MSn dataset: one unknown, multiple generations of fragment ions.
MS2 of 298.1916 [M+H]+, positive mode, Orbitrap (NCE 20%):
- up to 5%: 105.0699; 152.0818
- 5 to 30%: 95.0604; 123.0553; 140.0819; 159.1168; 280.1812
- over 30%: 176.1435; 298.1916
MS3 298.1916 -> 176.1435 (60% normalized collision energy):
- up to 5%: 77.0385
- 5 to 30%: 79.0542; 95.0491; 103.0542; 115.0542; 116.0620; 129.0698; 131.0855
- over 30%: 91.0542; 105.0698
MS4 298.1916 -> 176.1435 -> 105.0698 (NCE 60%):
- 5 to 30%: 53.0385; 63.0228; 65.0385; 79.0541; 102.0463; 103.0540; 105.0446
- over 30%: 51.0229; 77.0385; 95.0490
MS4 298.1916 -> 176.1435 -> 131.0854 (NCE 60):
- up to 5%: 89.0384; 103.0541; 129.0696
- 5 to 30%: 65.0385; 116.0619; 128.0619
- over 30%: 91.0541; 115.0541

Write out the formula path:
C18H24N3O+ -(C6H6N2O)-> C12H18N+ -(C4H9N)-> C8H9+
C18H24N3O+ -(C6H6N2O)-> C12H18N+ -(C2H7N)-> C10H11+
{"formula": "C18H23N3O", "smiles": "Cc1ccc(C2CCCCN2C(=O)Cc2ccn(C)n2)cc1"}
